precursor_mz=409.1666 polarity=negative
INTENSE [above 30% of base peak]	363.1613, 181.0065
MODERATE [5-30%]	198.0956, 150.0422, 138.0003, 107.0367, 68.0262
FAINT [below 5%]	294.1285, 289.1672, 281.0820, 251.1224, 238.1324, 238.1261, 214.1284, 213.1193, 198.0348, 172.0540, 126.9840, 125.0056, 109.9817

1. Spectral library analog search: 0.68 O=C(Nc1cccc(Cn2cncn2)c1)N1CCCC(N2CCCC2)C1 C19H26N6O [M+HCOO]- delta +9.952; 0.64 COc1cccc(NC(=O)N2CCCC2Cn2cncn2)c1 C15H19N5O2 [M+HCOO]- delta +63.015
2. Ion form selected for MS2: [M+HCOO]-
3. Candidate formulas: C16H24N6O2S (+0.7 ppm), C13H28ClF3N4S (+2.4 ppm), C15H25F5O4 (+3.0 ppm), C21H26F2OS (+3.2 ppm), C13H28N6O2S2 (-8.6 ppm); 72 CHNOPSFCl formulas within 10 ppm
4. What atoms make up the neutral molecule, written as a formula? C16H24N6O2S
5. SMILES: CC(C)C(Sc1nnc(Cn2cncn2)o1)C(=O)NC1CCCCC1
6. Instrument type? Bruker timsTOF Pro 2
7. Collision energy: stepped 20/40/60 eV
8. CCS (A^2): 192.1
